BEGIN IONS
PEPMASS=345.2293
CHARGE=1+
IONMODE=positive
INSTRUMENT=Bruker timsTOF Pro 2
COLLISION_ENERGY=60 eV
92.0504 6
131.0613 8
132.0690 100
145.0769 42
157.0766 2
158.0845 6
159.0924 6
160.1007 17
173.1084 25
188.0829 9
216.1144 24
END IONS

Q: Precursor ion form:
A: [M+H]+
Q: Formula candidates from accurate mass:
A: C11H30ClFN8O (+1.5 ppm), C19H28N4O2 (+2.3 ppm), C18H33ClN2O2 (-3.0 ppm), C19H36OS2 (+3.7 ppm), C12H25FN10O (+6.8 ppm); 22 CHNOPSFCl formulas within 10 ppm
Q: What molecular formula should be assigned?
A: C19H28N4O2
Q: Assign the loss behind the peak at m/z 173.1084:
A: C8H16N2O2
Q: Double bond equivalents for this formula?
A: 8
Q: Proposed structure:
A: n1(CC)c(CCNC(=O)N2CCC(C)C(OC)C2)nc2ccccc21
Q: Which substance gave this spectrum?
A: N-[2-(1-ethyl-1H-1,3-benzodiazol-2-yl)ethyl]-3-methoxy-4-methylpiperidine-1-carboxamide
